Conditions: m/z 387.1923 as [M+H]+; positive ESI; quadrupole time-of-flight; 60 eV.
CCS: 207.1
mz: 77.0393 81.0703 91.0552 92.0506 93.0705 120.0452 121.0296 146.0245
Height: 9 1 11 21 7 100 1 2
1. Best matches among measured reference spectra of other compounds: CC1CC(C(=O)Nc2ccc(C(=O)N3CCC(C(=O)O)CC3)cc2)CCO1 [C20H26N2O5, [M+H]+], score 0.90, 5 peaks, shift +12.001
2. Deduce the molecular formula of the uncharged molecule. C21H26N2O5
3. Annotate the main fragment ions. 120.0452 C7H6NO+; 93.0705 C7H9+; 92.0506 C6H6N+; 91.0552 C7H7+; 77.0393 C6H5+
4. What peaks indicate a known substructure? 77.0393 = phenyl
5. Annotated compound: 1-(4-{6-oxaspiro[2.5]octane-1-amido}benzoyl)piperidine-4-carboxylic acid
6. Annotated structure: O=C(O)C1CCN(C(=O)c2ccc(NC(=O)C3CC34CCOCC4)cc2)CC1
